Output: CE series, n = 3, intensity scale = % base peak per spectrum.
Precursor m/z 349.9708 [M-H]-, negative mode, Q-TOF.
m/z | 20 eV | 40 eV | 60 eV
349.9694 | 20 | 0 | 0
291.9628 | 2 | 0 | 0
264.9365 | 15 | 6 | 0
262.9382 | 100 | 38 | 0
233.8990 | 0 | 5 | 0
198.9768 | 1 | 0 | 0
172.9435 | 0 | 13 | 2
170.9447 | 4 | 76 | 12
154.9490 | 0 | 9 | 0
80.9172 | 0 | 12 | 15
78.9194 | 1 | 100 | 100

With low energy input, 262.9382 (C8H8BrO3S-) is the prominent product ion; with high energy input, 78.9194 (Br-) is.
FORMULA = C11H14BrNO5S
SMILES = CCOc1ccc(S(=O)(=O)N(C)CC(=O)O)cc1Br
